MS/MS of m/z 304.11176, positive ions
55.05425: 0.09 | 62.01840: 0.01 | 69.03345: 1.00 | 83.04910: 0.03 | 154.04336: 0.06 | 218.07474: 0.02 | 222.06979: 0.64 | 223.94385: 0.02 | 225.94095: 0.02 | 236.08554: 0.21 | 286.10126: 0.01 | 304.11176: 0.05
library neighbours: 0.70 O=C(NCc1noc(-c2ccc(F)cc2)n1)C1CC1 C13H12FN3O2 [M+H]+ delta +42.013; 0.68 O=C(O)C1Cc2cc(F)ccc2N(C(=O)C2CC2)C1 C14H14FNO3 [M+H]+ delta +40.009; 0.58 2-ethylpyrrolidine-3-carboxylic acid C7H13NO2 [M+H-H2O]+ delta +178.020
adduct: [M+H]+
formula: C15H17N3O2S
fragments: 236.08554 C11H14N3OS+, 222.06979 C10H12N3OS+, 154.04336 C6H8N3S+, 69.03345 C4H5O+, 55.05425 C4H7+
name: N-[5-(5-CYCLOPROPYL-1,3,4-OXADIAZOL-2-YL)-2-METHYLTHIOPHEN-3-YL]CYCLOBUTANECARBOXAMIDE
smiles: Cc1sc(-c2nnc(C3CC3)o2)cc1NC(=O)C1CCC1
instrument: Orbitrap ID-X
collision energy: NCE 20
